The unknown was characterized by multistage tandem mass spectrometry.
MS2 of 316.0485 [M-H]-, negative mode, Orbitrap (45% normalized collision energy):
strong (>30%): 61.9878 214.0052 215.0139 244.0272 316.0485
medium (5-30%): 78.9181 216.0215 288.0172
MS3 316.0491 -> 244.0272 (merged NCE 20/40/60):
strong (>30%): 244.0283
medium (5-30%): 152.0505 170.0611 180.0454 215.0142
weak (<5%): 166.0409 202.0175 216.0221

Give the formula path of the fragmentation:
C15H11ClN3O3- -(C3H4O2)-> C12H7ClN3O-
Question: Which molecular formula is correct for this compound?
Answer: C15H12ClN3O3
Question: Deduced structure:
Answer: CCOC(=O)c1cnc2cc(-c3ccccc3Cl)[nH]n2c1=O
